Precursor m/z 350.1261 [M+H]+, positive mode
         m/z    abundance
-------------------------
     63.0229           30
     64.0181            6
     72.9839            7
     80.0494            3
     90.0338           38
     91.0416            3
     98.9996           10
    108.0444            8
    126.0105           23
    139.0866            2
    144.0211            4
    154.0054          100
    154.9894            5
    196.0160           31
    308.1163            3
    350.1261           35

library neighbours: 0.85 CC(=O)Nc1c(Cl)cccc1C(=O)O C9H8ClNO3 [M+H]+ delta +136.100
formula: C17H20ClN3O3
precursor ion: C17H21ClN3O3+
rdbe: 9
smiles: Clc1cc(C(=O)N2CCC3(CC2)CNC(=O)C3)ccc1NC(C)=O
instrument: Orbitrap ID-X, MSn scans merged into one pseudo-MS2
collision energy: stepped or merged NCE 20/40/45/60
